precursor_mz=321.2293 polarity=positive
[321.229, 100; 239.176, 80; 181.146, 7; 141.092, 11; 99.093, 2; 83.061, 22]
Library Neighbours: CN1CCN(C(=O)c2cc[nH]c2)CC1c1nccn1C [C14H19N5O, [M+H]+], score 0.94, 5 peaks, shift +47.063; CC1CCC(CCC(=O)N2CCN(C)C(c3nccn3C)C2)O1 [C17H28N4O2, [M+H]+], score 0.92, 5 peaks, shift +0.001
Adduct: [M+H]+
Formula: C17H28N4O2
Rdbe: 6
Smiles: CN1CCN(C(=O)CCC2CCCCO2)CC1c1nccn1C
Instrument: Bruker timsTOF Pro 2
Collision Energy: 20 eV
Ccs: 171.5
